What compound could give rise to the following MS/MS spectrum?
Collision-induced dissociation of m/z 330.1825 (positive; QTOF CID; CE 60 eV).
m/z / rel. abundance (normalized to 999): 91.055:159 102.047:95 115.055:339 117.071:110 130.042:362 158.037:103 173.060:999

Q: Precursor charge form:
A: [M+H]+
Q: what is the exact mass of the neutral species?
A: 329.1739
Q: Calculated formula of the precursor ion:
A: C18H24N3O3+
Q: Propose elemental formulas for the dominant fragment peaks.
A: 173.060 C11H9O2+, 130.042 C7H4N3+, 115.055 C9H7+
Q: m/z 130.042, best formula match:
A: C7H4N3+
Q: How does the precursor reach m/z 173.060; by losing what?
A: C7H15N3O
Q: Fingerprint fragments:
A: 91.055 = benzyl/tropylium
Q: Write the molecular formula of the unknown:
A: C18H23N3O3
Q: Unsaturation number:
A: 9
Q: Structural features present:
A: amide, urea, benzene ring, piperidine, furan
Q: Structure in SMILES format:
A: CCc1ccc2occ(C(=O)N3CCC(NC(=O)NC)CC3)c2c1
